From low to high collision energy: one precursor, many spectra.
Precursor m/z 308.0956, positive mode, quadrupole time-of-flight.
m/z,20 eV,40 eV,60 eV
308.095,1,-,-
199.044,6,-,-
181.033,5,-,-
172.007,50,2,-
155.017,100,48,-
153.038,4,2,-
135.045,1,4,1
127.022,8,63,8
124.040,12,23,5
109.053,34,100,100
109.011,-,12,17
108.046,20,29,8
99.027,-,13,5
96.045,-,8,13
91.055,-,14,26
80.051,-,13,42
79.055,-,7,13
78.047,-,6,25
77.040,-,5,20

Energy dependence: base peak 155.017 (C7H7O2S+) at low CE -> 109.053 (C6H7NO+) at high CE.
Q: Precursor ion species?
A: [M+H]+
Q: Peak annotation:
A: 172.007 C6H6NO3S+; 155.017 C7H7O2S+; 127.022 C6H7OS+; 109.053 C6H7NO+; 109.011 C6H5S+; 91.055 C7H7+; 80.051 C5H6N+; 79.055 C6H7+
Q: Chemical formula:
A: C15H17NO4S
Q: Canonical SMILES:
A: c1(S(=O)(=O)Nc2cccc(O)c2)cc(C)ccc1OCC
